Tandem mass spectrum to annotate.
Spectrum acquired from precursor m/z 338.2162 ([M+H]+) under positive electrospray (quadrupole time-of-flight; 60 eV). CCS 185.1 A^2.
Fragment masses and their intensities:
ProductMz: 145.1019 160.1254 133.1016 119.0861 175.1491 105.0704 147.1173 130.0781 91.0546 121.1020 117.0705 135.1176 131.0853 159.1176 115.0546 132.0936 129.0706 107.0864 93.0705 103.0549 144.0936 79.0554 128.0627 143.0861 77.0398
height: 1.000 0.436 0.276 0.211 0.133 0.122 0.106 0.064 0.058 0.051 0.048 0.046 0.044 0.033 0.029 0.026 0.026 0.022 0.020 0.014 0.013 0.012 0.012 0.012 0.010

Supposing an [M+H]+ ion, M works out to 338.2162 - 1.0073 = 337.2089 Da.
formula_candidates=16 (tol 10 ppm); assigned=C19H31NO2S; error=+4.1 ppm; rdbe=5
Assigned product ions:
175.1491 C13H19+, loss of C6H13NO2S
160.1254 C12H16+, loss of C7H16NO2S
145.1019 C11H13+, loss of C8H19NO2S
119.0861 C9H11+, loss of C10H21NO2S
105.0704 C8H9+, loss of C11H23NO2S
The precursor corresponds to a C19H31NO2S species with structure C1CS(=O)(=O)CCN(Cc2c(C)cc(C(C)(C)C)cc2C)C1C.
Similar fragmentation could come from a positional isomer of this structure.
